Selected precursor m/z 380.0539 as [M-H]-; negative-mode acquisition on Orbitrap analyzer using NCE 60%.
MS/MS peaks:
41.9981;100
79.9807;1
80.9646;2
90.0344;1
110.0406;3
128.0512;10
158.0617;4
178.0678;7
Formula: C15H18ClF2NO4S
Groups: amide, sulfonamide, benzene ring, aryl chloride
Name: N-[2-(3-chlorophenyl)ethanesulfonyl]-2,2-difluoro-2-(oxan-4-yl)acetamide
Smiles: O=C(NS(=O)(=O)CCc1cccc(Cl)c1)C(F)(F)C1CCOCC1
